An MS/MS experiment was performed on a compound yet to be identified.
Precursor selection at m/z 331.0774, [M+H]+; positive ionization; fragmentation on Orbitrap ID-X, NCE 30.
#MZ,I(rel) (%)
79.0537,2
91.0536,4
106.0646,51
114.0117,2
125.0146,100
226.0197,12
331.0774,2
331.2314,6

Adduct [M+H]+ -> M = 331.0774 - 1.0073 = 330.0701 Da
Mass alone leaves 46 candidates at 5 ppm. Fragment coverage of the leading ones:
C15H17Cl2FN2O -0.2 ppm, 100%
C8H10F4N6O4 +0.5 ppm, 100%
C16H15ClN4S -1.4 ppm, 100%
Although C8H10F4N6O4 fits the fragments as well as C16H15ClN4S does, the formula is C16H15ClN4S (-1.4 ppm, RDBE 11).
Fragment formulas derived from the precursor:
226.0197 C9H9ClN3S+, loss of C7H7N
125.0146 C7H6Cl+, loss of C9H10N4S; chlorobenzyl
106.0646 C7H8N+, loss of C9H8ClN3S
91.0536 C7H7+, loss of C9H9ClN4S; benzyl/tropylium
Substructures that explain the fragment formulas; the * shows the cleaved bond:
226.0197 *n1cnnc1SCc1ccccc1Cl
125.0146 *Cc1ccccc1Cl
106.0646 *NCc1ccccc1
91.0536 *Cc1ccccc1
Structure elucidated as Clc1ccccc1CSc1nncn1NCc1ccccc1; its formula is C16H15ClN4S.
